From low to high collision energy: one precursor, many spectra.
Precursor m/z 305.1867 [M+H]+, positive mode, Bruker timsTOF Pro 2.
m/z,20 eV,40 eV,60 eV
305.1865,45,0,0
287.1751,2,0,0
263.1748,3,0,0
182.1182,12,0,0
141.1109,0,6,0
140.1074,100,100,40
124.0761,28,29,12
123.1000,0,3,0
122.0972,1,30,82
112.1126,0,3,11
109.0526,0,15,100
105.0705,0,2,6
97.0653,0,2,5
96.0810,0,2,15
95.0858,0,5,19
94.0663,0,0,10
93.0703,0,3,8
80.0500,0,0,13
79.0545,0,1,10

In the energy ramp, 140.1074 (C8H14NO+) starts as the base peak and 109.0526 (C6H7NO+) ends as it.
Question: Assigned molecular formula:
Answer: C17H24N2O3
Question: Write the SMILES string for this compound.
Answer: COc1ccccc1NC(=O)CCC1CCN(C(C)=O)CC1
